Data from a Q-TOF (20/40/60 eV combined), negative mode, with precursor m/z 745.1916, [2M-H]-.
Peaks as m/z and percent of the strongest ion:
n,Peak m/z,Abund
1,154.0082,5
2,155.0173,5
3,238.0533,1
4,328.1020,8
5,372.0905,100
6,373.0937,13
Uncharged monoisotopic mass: 373.0984. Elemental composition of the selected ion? C38H37N2O10S2-. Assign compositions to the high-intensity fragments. 372.0905 C19H18NO5S-, 328.1020 C18H18NO3S-, 155.0173 C7H7O2S-, 154.0082 C7H6O2S-. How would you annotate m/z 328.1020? C18H18NO3S-. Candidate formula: C19H19NO5S. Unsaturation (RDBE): 11. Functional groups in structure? carboxylic acid, sulfonamide, benzene ring, pyrrolidine. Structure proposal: O=C(O)c1cccc(CS(=O)(=O)N2CCC3(C2)OCc2ccccc23)c1.
